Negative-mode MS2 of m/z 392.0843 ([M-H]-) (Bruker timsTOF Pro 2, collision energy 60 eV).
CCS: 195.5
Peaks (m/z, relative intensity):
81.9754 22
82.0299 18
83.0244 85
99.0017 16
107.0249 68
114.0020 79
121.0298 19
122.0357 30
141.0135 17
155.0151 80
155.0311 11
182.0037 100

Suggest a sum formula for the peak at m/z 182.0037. C6H4N3O2S-
The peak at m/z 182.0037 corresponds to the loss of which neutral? C12H15ClO
Which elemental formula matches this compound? C18H20ClN3O3S
Putative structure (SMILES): CC(=O)Nc1nc(C(=O)NCC2(c3cccc(Cl)c3)CCOCC2)cs1
